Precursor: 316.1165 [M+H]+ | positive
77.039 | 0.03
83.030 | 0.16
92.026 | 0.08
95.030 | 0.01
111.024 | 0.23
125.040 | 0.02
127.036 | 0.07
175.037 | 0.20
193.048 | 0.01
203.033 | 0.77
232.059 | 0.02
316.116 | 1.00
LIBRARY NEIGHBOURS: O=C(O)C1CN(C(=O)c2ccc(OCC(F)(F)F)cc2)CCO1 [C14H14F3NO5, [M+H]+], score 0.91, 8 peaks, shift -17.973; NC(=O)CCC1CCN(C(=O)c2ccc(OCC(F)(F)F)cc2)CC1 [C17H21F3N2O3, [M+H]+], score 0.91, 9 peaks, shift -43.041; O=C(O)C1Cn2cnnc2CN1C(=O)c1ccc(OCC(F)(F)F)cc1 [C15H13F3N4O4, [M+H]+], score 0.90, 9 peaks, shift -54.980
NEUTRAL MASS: 315.1082
CANDIDATE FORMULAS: C10H14FN7O4 (+0.3 ppm), C11H22ClNO7 (+2.4 ppm), C15H16F3NO3 (+3.2 ppm), C15H19F2NO2S (-3.9 ppm), C8H19F2N7S2 (-6.1 ppm); 47 CHNOPSFCl formulas within 10 ppm
FORMULA: C15H16F3NO3
FRAGMENTS: 203.033 C9H6F3O2+, 175.037 C8H6F3O+, 92.026 C6H4O+
SMILES: O=C(c1cccc(OCC(F)(F)F)c1)N1CC2(CCOC2)C1
NAME: 2-[3-(2,2,2-trifluoroethoxy)benzoyl]-6-oxa-2-azaspiro[3.4]octane
INSTRUMENT: Bruker timsTOF Pro 2
COLLISION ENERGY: stepped 20/40/60 eV
CCS: 173.1
